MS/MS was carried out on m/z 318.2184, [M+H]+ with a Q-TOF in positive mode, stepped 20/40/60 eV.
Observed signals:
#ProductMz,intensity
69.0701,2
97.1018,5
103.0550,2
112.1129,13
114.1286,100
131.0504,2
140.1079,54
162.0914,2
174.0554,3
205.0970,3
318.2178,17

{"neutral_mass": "317.2103", "formula": "C18H27N3O2", "rdbe": "7", "smiles": "CNC(=O)c1cccc(CCNC(=O)N2CCC(C)CC2C)c1"}
